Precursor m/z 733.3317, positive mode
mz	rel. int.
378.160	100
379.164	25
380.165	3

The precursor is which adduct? [2M+Na]+
Neutral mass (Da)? 355.1696
Formula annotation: C20H22FN3O2
MS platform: Bruker timsTOF Pro 2
Which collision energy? 20/40/60 eV combined
Collision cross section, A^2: 253.5
